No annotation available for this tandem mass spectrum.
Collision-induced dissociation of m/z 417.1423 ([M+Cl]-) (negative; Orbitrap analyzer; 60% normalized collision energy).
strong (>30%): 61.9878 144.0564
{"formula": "C17H21F3N6O", "smiles": "c1cnc(-n2ccnc2)cc1CNC(=O)NCC1CCN(CC(F)(F)F)C1"}
